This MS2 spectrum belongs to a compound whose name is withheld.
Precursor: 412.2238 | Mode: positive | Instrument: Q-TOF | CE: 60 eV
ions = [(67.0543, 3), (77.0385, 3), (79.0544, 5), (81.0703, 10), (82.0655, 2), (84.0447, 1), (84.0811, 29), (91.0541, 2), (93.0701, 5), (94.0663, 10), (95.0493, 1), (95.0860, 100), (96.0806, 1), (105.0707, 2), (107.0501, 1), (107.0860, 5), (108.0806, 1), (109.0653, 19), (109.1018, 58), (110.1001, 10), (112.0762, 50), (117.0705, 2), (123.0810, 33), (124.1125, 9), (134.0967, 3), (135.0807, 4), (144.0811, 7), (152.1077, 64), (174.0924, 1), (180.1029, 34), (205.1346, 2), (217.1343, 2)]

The [M+H]+ assignment implies a neutral mass of 412.2238 - 1.0073 = 411.2165 Da.
Neutral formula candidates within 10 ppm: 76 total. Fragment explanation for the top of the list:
C16H29N9O2S +0.1 ppm, 95%
C23H29N3O4 +1.7 ppm, 95%
C17H30N7O3P +4.3 ppm, 97%
Tie-break: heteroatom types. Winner C23H29N3O4 (+1.7 ppm, RDBE 11); runner-up C17H30N7O3P needs more element kinds.
Proposed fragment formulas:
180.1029 C10H14NO2+, loss of C13H16N2O2
152.1077 C9H14NO+, loss of C14H16N2O3
123.0810 C8H11O+, loss of C15H19N3O3
112.0762 C6H10NO+, loss of C17H20N2O3
109.1018 C8H13+, loss of C15H17N3O4
109.0653 C7H9O+, loss of C16H21N3O3
95.0860 C7H11+, loss of C16H19N3O4
84.0811 C5H10N+, loss of C18H20N2O4; tetrahydropyridinium (piperidine type)
81.0703 C6H9+, loss of C17H21N3O4
Fragment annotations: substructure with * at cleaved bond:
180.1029 *CN1C(=O)CC2(CCCCC2)C1=O
109.0653 *C(=O)C1(*)CCCCC1
95.0860 *CC1(*)CCCCC1
84.0811 *C1CCN(*)CC1
Pretty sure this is O=C(Nc1ccccc1)C1CCN(C(=O)CN2C(=O)CC3(CCCCC3)C2=O)CC1 - formula checks out as C23H29N3O4.
